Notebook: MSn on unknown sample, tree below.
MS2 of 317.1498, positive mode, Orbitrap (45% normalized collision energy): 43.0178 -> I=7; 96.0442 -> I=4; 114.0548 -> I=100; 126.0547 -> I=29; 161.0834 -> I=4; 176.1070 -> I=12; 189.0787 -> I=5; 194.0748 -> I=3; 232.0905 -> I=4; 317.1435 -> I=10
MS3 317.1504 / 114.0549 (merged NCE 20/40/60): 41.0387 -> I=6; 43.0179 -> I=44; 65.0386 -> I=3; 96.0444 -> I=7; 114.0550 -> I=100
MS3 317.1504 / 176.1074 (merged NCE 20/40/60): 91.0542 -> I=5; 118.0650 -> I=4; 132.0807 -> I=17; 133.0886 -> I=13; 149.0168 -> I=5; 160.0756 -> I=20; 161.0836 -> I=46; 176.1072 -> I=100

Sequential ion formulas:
C17H21N2O4+, minus C12H13NO2 gives C5H8NO2+
C17H21N2O4+, minus C6H7NO3 gives C11H14NO+
ADDUCT: [M+H]+
FORMULA: C17H20N2O4
SMILES: COc1cccc2c1N(C(=O)COCc1cc(C)on1)CCC2
